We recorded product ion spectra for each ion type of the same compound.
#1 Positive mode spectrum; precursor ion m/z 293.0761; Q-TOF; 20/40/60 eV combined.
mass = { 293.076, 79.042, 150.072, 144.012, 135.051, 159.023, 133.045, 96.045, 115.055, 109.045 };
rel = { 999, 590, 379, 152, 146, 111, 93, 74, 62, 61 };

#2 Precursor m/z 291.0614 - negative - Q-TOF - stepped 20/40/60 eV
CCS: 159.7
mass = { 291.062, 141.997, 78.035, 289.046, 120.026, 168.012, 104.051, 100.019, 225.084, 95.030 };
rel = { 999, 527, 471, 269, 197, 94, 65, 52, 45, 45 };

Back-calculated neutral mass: 292.0688 from 293.0761 as [M+H]+, 292.0687 from 291.0614 as [M-H]-.
1. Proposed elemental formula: C14H13FN2O2S
2. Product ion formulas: from the [M-H]- precursor, 168.012 C7H6NO2S-, 141.997 C5H4NO2S-, 120.026 C7H3FN-, 104.051 C7H6N-, 78.035 C5H4N-
3. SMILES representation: O=S(=O)(NC1(c2cccc(F)c2)CC1)c1cccnc1
4. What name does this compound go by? N-[1-(3-fluorophenyl)cyclopropyl]pyridine-3-sulfonamide
